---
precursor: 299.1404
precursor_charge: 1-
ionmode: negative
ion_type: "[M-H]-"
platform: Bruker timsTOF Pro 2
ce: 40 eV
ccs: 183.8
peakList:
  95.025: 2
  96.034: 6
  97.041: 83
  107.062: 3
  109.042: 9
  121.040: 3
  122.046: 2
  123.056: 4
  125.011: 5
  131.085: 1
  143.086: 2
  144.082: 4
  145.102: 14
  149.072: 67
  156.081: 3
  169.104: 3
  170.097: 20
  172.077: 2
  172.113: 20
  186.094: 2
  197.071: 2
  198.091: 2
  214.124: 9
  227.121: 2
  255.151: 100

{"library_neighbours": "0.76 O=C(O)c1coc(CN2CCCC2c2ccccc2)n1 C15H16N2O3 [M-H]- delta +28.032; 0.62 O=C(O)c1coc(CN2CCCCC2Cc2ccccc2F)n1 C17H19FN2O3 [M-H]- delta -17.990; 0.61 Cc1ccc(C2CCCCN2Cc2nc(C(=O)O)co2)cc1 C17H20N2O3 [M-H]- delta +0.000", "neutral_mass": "300.1474", "formula": "C17H20N2O3", "neutral_losses": "CO2 (carbon dioxide) to 255.151", "groups": "carboxylic acid; tertiary amine; benzene ring; pyrrolidine", "smiles": "N1(Cc2nc(C(=O)O)co2)CCCC1c1cc(C)ccc1C", "name": "2-{[2-(2,5-dimethylphenyl)pyrrolidin-1-yl]methyl}-1,3-oxazole-4-carboxylic acid"}
